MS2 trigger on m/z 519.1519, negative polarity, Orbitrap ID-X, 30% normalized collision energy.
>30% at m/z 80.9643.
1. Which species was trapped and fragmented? [M+Cl]-
2. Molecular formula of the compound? C25H31ClF2O5
3. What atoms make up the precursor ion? C25H31Cl2F2O5-
